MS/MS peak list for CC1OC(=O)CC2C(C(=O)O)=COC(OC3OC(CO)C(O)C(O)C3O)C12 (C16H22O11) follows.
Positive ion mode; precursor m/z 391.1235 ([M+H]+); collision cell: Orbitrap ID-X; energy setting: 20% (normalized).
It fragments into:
• 229.071 → 60 = C10H13O6+,
• 211.060 → 100 = C10H11O5+,
• 193.050 → 4 = C10H9O4+,
• 167.034 → 3 = C8H7O4+,
• 151.039 → 7 = C8H7O3+,
• 145.050 → 3 = C6H9O4+,
• 125.023 → 4 = C6H5O3+,
• 85.028 → 3 = C4H5O2+
